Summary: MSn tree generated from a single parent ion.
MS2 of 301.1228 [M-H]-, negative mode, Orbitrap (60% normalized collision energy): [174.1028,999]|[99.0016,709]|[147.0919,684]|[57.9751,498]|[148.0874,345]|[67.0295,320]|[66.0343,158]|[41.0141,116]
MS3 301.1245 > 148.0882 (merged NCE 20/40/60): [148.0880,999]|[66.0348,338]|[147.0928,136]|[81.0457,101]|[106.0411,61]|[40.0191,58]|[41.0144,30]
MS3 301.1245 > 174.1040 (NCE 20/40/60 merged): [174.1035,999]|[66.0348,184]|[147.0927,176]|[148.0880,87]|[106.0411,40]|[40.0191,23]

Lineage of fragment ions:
C14H17N6S- -(C6H7N3S)-> C8H10N3-
C14H17N6S- -(C4H5N3S)-> C10H12N3-
- Candidate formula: C14H18N6S
- Resolved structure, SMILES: Cc1cc(NC2CN(c3nnc(C)s3)C2)nc(C2CC2)n1
